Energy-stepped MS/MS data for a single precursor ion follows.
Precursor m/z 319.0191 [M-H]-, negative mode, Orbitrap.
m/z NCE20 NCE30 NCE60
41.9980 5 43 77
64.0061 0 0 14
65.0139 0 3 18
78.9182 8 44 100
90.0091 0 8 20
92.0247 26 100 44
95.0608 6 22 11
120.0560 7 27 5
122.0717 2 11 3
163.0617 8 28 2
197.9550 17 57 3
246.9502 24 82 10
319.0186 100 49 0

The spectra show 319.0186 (C13H12BrN4O-) as the strongest signal at low energy, with 78.9182 (Br-) taking its place at high energy.
FRAGMENTS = 197.9550 C7H5BrNO-, 163.0617 C7H7N4O-, 122.0717 C6H8N3-, 120.0560 C6H6N3-, 95.0608 C5H7N2-, 92.0247 C4H2N3-, 90.0091 C4N3-, 78.9182 Br-
FORMULA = C13H13BrN4O
SMILES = c1cc(Br)ccc1C(=O)NN=Cc1cnn(CC)c1
